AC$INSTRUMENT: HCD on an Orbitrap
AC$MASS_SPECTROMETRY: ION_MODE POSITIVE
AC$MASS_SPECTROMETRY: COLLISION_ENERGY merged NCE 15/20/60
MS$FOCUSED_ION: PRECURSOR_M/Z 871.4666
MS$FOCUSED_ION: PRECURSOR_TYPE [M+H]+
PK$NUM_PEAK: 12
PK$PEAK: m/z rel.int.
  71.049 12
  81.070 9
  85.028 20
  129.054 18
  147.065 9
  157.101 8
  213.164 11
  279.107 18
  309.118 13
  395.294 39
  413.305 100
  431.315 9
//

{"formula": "C44H70O17", "smiles": "CC1CCC2(OC1)OC1CC3C4CC=C5CC(OC6OC(CO)C(OC7OCC(O)C(O)C7O)C(O)C6OC6OC(C)C(O)C(O)C6O)CCC5(C)C4CCC3(C)C1(O)C2C", "name": "17-Hydroxy sprengerinin C"}
